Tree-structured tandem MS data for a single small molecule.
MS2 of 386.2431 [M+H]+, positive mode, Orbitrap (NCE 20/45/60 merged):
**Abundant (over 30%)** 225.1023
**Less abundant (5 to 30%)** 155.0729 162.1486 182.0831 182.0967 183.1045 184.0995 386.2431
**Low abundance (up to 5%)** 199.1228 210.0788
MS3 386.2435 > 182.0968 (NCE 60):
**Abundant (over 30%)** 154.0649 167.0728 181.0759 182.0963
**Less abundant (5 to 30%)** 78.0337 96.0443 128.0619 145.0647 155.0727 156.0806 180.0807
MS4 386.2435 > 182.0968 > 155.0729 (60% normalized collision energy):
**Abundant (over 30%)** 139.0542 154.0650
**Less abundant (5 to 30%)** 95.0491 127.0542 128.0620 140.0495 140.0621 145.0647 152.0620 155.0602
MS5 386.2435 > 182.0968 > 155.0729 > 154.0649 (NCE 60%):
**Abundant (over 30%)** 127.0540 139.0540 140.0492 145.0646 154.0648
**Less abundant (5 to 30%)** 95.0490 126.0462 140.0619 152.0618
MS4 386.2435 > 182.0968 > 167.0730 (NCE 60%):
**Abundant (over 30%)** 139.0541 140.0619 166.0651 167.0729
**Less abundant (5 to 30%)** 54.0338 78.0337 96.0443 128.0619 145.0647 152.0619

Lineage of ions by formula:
C22H32N3O3+ -(C9H20N2O3)-> C13H12N+ -(C2H3)-> C11H9N+ -(H)-> C11H8N+
C22H32N3O3+ -(C9H20N2O3)-> C13H12N+ -(CH3)-> C12H9N+
Candidate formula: C22H31N3O3. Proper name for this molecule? 3-(1,4-dihydroxy-5,5-dimethylhexan-2-yl)-1-{1-[4-(pyridin-4-yl)phenyl]ethyl}urea. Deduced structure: CC(NC(=O)NC(CO)CC(O)C(C)(C)C)c1ccc(-c2ccncc2)cc1.
